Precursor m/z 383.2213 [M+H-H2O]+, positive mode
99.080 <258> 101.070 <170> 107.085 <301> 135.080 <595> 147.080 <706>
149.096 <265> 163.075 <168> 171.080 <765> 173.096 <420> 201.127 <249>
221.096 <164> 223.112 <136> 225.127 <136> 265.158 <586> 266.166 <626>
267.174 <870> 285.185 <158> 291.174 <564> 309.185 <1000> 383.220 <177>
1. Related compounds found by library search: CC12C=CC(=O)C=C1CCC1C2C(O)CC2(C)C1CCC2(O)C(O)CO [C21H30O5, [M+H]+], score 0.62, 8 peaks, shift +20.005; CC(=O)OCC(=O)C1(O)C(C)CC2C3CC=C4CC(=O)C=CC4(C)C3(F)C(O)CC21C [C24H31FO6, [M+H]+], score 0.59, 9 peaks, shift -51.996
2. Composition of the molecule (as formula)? C24H32O5
3. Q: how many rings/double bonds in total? 9
4. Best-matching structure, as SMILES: CCC(=O)OC1(C(C)=O)CCC2C3CCC4=CC(=O)C=CC4(C)C3C(O)CC21C
5. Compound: deprodone propionate
6. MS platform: Orbitrap ID-X
7. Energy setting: NCE 20%
